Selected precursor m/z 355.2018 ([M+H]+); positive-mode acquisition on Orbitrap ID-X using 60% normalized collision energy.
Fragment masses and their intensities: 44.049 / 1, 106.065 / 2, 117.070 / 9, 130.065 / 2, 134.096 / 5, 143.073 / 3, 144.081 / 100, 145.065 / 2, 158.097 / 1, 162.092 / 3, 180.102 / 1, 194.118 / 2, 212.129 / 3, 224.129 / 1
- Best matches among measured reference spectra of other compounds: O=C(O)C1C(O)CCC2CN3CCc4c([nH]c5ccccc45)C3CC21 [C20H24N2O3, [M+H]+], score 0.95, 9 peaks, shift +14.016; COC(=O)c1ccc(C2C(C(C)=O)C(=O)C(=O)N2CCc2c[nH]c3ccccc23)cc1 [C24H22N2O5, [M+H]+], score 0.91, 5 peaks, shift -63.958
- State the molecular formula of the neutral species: C21H26N2O3
- What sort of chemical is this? Yohimbine alkaloids
- Pathway, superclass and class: Alkaloids; Tryptophan alkaloids; Yohimbine-like alkaloids
- Groups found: ester; alcohol; methoxy; tertiary amine; benzene ring; indole; piperidine
- Structure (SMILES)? COC(=O)C1C(O)CCC2CN3CCc4c([nH]c5ccccc45)C3CC21
- Source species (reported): Catharanthus roseus, Rauvolfia serpentina, Uncaria callophylla and 35 more
